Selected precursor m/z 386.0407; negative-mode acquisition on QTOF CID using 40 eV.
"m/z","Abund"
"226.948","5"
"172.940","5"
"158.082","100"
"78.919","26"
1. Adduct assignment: [M-H]-
2. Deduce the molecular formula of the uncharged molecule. C16H19BrFNO4
3. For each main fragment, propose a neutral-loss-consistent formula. 172.940 C6H3BrF-; 158.082 C7H12NO3-; 78.919 Br-
4. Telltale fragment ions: 78.919 = bromide
5. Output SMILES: O=C(O)CN(C(=O)CCc1ccc(Br)cc1F)C1CCOCC1
6. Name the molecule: 2-[3-(4-bromo-2-fluorophenyl)-N-(oxan-4-yl)propanamido]acetic acid
